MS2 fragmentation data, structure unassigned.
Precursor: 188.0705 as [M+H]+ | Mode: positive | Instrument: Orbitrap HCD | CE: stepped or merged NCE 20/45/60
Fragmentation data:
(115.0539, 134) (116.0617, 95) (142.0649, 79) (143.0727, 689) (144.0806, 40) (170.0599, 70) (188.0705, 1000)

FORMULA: C11H9NO2
SMILES: O=C(O)Cc1cncc2ccccc12
NAME: 2-(isoquinolin-4-yl)acetic acid
